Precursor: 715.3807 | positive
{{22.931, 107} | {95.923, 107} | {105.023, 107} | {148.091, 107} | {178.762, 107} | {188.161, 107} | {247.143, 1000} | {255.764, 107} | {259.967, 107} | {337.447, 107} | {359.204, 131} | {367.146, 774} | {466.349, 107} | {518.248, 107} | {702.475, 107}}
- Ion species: [2M+H]+
- What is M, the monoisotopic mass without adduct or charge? 357.1853
- What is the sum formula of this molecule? C20H24FN3O2
- Fragment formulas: 247.143 C14H19N2O2+
- What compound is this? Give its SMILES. O=C(c1coc(C2CCCC2)n1)N1CCC(Nc2ccc(F)cc2)CC1
- MS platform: Bruker timsTOF Pro 2
- Energy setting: 40 eV
- CCS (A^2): 264.4
